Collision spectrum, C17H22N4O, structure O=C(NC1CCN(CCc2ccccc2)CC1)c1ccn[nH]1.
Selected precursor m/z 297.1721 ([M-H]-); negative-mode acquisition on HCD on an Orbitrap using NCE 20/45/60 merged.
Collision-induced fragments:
peak_mz:297.172 abundance:100 label:C17H21N4O-; peak_mz:67.030 abundance:50 label:C3H3N2-; peak_mz:40.019 abundance:5 label:C2H2N-; peak_mz:184.019 abundance:3; peak_mz:143.061 abundance:3; peak_mz:136.052 abundance:3 label:C6H6N3O-; peak_mz:193.109 abundance:3 label:C9H13N4O-
